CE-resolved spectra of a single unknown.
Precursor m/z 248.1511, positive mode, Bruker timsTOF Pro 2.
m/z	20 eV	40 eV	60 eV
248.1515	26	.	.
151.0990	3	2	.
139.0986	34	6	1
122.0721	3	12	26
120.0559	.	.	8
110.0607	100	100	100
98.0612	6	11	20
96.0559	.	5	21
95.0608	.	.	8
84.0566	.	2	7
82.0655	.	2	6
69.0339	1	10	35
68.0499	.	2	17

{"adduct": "[M+H]+", "fragments": "139.0986 C6H11N4+; 122.0721 C6H8N3+; 110.0607 C6H8NO+; 98.0612 C5H8NO+; 96.0559 C4H6N3+; 68.0499 C4H6N+", "formula": "C12H17N5O", "smiles": "Cc1nc(CNC2CCc3ncnn3C2)oc1C"}
